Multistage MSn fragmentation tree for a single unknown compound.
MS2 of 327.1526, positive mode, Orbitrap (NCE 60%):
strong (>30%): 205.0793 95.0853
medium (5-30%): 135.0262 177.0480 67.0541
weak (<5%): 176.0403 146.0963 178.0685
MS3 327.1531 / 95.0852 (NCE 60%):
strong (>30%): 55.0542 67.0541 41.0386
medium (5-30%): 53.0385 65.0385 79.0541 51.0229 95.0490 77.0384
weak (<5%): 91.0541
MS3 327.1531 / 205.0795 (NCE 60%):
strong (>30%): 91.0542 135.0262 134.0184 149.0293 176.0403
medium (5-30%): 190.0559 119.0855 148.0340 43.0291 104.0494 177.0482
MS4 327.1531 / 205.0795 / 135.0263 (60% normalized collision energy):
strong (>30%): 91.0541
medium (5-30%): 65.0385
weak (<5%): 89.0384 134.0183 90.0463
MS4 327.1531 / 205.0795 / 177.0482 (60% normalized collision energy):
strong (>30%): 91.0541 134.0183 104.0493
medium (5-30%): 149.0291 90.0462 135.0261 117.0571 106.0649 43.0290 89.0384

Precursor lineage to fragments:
C19H23N2OS+, minus C12H12N2OS gives C7H11+
C19H23N2OS+, minus C8H10O gives C11H13N2S+, minus C2H4 gives C9H9N2S+
ADDUCT: [M+H]+
FORMULA: C19H22N2OS
SMILES: c1cc(-c2csc(NC(=O)C3CC4CCC3C4)n2)ccc1CC
NAME: N-[4-(4-ethylphenyl)-1,3-thiazol-2-yl]bicyclo[2.2.1]heptane-2-carboxamide
